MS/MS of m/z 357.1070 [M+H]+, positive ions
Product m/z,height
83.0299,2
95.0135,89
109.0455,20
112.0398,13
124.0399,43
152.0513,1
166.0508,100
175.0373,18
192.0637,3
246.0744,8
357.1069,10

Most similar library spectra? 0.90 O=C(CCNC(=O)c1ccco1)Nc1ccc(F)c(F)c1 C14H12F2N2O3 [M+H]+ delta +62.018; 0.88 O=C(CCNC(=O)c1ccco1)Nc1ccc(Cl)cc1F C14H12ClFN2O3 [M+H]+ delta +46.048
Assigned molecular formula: C16H15F3N2O4
Deduce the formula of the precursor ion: C16H16F3N2O4+
Which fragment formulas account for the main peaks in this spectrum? 175.0373 C8H6F3O+; 124.0399 C6H6NO2+; 112.0398 C5H6NO2+
Propose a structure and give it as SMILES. O=C(CCNC(=O)c1ccco1)NCc1ccccc1OC(F)(F)F
MS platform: Bruker timsTOF Pro 2
Energy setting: stepped 20/40/60 eV
